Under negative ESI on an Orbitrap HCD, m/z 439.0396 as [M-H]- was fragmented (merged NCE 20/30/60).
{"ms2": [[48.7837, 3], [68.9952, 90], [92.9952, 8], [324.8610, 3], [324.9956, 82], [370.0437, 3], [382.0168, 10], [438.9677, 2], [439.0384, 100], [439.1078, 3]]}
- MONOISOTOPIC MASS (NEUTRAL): 440.0475
- Formula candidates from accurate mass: C11H19F2N2O10PS (+0.6 ppm), C16H11ClF6N4O2 (-1.4 ppm), C19H18ClF5S2 (+2.3 ppm), C17H6F6N6O2 (+2.8 ppm), C17H15ClFN4O5P (+3.7 ppm); 185 CHNOPSFCl formulas within 5 ppm
- Neutral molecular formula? C16H11ClF6N4O2
- Product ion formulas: 68.9952 CF3-
- Which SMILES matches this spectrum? Cn1c2c(c(=O)n(C)c1=O)C(C(F)(F)F)(C(F)(F)F)N=C(c1ccc(Cl)cc1)N2
